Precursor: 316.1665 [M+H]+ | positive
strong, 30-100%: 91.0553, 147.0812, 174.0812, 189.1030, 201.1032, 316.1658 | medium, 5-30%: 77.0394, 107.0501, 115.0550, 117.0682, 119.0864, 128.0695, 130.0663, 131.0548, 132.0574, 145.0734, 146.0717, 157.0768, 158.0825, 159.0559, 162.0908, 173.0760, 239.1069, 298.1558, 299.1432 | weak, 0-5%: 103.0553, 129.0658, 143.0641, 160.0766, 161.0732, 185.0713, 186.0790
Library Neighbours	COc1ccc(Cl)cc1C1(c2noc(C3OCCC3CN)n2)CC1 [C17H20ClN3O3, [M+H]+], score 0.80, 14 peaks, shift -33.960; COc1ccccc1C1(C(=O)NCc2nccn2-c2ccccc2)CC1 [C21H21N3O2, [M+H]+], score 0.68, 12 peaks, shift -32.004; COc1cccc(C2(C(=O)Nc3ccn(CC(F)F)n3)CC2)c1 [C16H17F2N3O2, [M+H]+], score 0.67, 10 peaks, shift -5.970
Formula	C17H21N3O3
Name	1-[(2S,3S)-2-{3-[1-(2-methoxyphenyl)cyclopropyl]-1,2,4-oxadiazol-5-yl}oxolan-3-yl]methanamine
Smiles	COc1ccccc1C1(c2noc(C3OCCC3CN)n2)CC1
Instrument	Bruker timsTOF Pro 2
Collision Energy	stepped 20/40/60 eV
Ccs	171.7
